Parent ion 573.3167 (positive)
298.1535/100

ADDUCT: [2M+Na]+
FORMULA: C15H21N3O2
INSTRUMENT: Bruker timsTOF Pro 2
COLLISION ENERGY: stepped 20/40/60 eV
CCS: 247.4
